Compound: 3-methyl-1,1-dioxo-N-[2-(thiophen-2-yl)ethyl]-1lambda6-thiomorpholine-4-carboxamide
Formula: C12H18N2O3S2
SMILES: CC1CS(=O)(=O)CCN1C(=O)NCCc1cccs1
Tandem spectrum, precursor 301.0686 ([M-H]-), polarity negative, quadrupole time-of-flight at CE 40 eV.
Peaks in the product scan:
peak_mz	Abundance	Ion
148.043	999	C5H10NO2S-
84.081	98	C5H10N-
63.964	94	O2S-
85.042	82	C3H5N2O-
97.011	72	C5H5S-
131.014	59
99.056	38	C4H7N2O-
111.056	23	C5H7N2O-
CCS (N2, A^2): 167.5
